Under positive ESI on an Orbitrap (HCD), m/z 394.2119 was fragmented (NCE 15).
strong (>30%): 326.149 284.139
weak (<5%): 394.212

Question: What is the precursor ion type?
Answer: [M+H]+
Question: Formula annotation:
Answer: C23H27N3O3
Question: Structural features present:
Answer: amide; ketone; aniline nitrogen; benzene ring; pyridine; piperazine
Question: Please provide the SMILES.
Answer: CC(=O)c1ccc(N2CCN(C(=O)c3ccnc(OC4CCCC4)c3)CC2)cc1
